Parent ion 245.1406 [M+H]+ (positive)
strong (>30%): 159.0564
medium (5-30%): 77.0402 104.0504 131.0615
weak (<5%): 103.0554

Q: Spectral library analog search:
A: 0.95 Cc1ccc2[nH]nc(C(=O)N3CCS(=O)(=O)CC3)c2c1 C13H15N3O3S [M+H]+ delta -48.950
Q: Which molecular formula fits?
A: C13H16N4O
Q: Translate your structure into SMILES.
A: Cc1ccc2[nH]nc(C(=O)N3CCC(N)C3)c2c1
Q: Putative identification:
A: (3R)-1-(5-methyl-1H-indazole-3-carbonyl)pyrrolidin-3-amine
Q: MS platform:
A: Bruker timsTOF Pro 2
Q: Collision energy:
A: 40 eV
